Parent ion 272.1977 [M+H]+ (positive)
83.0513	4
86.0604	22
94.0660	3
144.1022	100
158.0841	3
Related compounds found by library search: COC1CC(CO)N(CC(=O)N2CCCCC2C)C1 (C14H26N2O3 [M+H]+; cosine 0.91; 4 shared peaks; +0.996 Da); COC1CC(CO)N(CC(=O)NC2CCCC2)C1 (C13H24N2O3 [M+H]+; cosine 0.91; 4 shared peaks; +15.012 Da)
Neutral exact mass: 271.1896
Anyone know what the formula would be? C13H25N3O3
In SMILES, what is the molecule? COC1CC(CO)N(CC(=O)N2CCN(C)CC2)C1
Instrument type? Bruker timsTOF Pro 2
Collision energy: 40 eV
Collision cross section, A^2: 165.4
